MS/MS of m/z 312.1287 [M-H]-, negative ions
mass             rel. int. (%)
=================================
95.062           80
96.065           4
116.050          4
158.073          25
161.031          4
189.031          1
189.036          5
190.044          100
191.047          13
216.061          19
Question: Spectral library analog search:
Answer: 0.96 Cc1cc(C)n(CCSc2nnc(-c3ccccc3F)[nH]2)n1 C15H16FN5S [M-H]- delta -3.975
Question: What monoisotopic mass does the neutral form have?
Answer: 313.1361
Question: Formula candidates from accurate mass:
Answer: C16H19N5S (-0.4 ppm), C15H23NO4S (+3.8 ppm), C10H21F2N5O2S (-7.7 ppm); 32 CHNOPSFCl formulas within 10 ppm
Question: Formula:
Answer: C16H19N5S
Question: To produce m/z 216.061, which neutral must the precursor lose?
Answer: C5H8N2
Question: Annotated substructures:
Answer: thioether, benzene ring, pyrazole
Question: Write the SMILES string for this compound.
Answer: n1nc(-c2ccc(C)cc2)[nH]c1SCCn1nc(C)cc1C
Question: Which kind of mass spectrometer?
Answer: Bruker timsTOF Pro 2
Question: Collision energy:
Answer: 40 eV
Question: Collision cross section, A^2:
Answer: 182.6
